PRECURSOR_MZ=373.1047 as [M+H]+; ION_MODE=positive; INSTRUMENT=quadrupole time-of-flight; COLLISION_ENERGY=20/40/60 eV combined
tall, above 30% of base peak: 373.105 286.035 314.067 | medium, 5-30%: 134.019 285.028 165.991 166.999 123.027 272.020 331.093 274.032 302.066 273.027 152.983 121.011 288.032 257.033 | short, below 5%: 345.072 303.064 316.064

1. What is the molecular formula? C19H20N2O2S2
2. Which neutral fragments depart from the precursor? C2H4 (ethylene) to 345.072; C2H2O (ketene) to 331.093
3. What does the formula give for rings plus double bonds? 11
4. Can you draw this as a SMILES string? CCOc1ccccc1-c1nc(-c2ccc(CCNC(C)=O)s2)cs1
